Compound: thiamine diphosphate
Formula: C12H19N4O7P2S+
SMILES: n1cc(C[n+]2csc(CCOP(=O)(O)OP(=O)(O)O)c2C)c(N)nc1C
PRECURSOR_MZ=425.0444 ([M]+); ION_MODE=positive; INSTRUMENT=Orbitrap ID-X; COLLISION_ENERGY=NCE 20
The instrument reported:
+++ above 30% of base peak: 122.071 [C6H8N3+]. ++ 5-30%: 303.981 [C6H12NO7P2S+]. + below 5%: 126.037 [C6H8NS+] 425.046 [C12H19N4O7P2S+].
